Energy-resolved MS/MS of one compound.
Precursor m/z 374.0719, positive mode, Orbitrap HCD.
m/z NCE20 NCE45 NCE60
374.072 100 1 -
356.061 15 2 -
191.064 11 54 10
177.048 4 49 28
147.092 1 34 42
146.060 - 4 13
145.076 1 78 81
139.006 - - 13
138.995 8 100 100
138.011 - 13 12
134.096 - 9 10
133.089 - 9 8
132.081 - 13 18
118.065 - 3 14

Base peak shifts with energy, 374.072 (C18H17ClN3O2S+) first, then 138.995 (C7H4ClO+) at the top of the ramp.
Question: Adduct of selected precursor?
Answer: [M+H]+
Question: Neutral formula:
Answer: C18H16ClN3O2S
Question: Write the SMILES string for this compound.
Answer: Cc1ccc(C)c(N2C(=O)CSC2=NNC(=O)c2ccccc2Cl)c1
